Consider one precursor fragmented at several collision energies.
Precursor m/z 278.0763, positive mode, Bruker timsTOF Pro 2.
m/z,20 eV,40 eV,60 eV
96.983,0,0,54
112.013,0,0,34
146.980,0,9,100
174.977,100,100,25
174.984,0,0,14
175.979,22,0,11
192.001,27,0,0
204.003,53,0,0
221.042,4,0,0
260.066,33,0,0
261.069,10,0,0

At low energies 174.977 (C7H2ClF2O+) dominates the spectrum; 146.980 (C6H2ClF2+) does so at high energies.
{"adduct": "[M+H]+", "fragments": "260.066 C12H13ClF2NO+; 204.003 C8H5ClF2NO+; 192.001 C10H4ClFN+; 174.977 C7H2ClF2O+; 146.980 C6H2ClF2+; 112.013 C6H2F2+", "formula": "C12H14ClF2NO2", "smiles": "CCC(O)CCNC(=O)c1cc(F)c(Cl)cc1F", "name": "4-chloro-2,5-difluoro-N-(3-hydroxypentyl)benzamide"}
